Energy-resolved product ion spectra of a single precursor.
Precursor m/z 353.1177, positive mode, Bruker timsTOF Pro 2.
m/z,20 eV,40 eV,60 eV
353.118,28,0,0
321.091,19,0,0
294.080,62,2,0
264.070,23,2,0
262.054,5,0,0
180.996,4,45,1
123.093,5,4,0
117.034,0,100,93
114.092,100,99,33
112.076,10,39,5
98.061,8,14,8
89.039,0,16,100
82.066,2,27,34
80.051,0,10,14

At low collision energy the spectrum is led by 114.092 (C6H12NO+); at high energy, 89.039 (C7H5+) takes over.
{"adduct": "[M+H]+", "fragments": "321.091 C15H17N2O4S+; 294.080 C14H16NO4S+; 264.070 C13H14NO3S+; 180.996 C8H5O3S+; 117.034 C8H5O+; 114.092 C6H12NO+; 112.076 C6H10NO+; 98.061 C5H8NO+", "formula": "C16H20N2O5S", "smiles": "CNC(=O)C1(COC)CCCN1S(=O)(=O)c1cccc2ccoc12", "name": "1-(1-benzofuran-7-sulfonyl)-2-(methoxymethyl)-N-methylpyrrolidine-2-carboxamide"}
